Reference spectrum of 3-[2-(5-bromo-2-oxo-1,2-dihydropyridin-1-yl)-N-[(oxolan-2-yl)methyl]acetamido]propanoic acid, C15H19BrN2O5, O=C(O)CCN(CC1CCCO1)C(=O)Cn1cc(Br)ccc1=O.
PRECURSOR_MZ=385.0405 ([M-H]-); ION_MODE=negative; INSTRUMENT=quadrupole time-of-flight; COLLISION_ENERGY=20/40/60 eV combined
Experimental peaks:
strong (>30%): 78.919 [Br-] 185.956 [C6H5BrNO-] 313.019 [C12H14BrN2O3-] 385.039 [C15H18BrN2O5-]
medium (5-30%): 171.940 [C5H3BrNO-] 172.098 [C8H14NO3-] 239.966 [C9H7BrNO2-]
Collision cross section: 191.8
